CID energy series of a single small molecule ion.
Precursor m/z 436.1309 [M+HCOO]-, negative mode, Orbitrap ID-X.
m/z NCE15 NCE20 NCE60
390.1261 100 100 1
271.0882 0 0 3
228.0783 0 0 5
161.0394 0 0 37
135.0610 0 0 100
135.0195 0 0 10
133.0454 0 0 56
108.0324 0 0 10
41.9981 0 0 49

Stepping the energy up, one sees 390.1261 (C22H17FN3O3-) lose its lead to 135.0610 (C9H8F-).
Exercise: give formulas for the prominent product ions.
390.1261 C22H17FN3O3-; 135.0610 C9H8F-; 135.0195 C6H3N2O2-; 133.0454 C9H6F-; 41.9981 CNO-
Formula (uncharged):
C22H18FN3O3
What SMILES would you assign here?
NC(=O)c1cccc(Oc2ccc(NC(=O)C3CC3c3ccc(F)cc3)cn2)c1
